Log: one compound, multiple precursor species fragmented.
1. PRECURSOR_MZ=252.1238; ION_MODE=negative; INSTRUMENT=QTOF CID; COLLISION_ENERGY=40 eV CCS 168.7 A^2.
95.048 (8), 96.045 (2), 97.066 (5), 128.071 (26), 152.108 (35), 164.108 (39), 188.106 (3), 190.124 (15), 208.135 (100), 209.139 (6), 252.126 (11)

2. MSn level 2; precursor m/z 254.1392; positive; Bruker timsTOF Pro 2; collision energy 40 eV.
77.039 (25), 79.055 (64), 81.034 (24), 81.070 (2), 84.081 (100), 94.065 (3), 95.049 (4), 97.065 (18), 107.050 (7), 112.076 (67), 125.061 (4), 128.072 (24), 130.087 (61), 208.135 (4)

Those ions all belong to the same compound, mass 253.1311 from 252.1238 as [M-H]-; 253.1319 from 254.1392 as [M+H]+.
Empirical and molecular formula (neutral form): C13H19NO4
Annotate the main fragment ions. from the [M+H]+ precursor, 130.087 C6H12NO2+; 112.076 C6H10NO+; 84.081 C5H10N+; 79.055 C6H7+; 77.039 C6H5+
Structure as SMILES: O=C(O)C1CCCN(C(=O)C2CC3CCC2O3)C1
Proper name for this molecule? 1-{7-oxabicyclo[2.2.1]heptane-2-carbonyl}piperidine-3-carboxylic acid
